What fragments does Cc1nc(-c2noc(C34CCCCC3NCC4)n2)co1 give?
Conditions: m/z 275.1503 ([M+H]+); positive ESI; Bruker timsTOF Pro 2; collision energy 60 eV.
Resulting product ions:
124.1123 100
95.0857 77
82.0651 48
79.0543 41
67.0543 37
122.0967 35
77.0389 28
80.0500 25
